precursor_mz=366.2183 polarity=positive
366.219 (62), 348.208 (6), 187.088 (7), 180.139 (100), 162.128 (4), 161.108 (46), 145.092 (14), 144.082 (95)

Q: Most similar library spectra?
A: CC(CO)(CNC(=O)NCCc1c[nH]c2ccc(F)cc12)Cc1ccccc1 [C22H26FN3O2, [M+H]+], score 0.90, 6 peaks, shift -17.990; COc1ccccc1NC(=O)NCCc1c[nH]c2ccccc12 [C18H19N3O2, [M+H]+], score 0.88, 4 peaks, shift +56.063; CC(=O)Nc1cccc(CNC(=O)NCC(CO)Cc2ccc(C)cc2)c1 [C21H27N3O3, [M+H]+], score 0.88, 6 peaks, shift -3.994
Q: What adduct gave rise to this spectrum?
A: [M+H]+
Q: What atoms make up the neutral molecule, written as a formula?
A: C22H27N3O2
Q: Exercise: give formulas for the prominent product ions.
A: 348.208 C22H26N3O+; 187.088 C11H11N2O+; 180.139 C11H18NO+; 161.108 C10H13N2+; 144.082 C10H10N+
Q: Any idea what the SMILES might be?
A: CC(CO)(CNC(=O)NCCc1c[nH]c2ccccc12)Cc1ccccc1
Q: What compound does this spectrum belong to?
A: 1-(2-benzyl-3-hydroxy-2-methylpropyl)-3-[2-(1H-indol-3-yl)ethyl]urea
Q: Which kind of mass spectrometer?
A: Bruker timsTOF Pro 2
Q: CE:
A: 20 eV
Q: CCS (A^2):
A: 180.5
